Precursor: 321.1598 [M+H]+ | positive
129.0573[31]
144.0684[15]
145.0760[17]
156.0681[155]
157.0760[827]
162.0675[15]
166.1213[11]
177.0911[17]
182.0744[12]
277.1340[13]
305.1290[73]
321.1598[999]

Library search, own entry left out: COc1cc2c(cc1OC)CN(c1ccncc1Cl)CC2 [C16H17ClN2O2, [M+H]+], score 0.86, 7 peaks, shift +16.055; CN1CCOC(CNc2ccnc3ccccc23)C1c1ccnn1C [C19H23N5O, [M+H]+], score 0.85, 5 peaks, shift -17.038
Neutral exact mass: 320.1525
Which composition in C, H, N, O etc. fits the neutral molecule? C20H20N2O2
What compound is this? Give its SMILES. COc1cc2c(cc1OC)CN(c1ccnc3ccccc13)CC2
What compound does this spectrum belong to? 4-(6,7-dimethoxy-1,2,3,4-tetrahydroisoquinolin-2-yl)quinoline
Instrument: Orbitrap ID-X
Collision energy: stepped or merged NCE 20/45/60
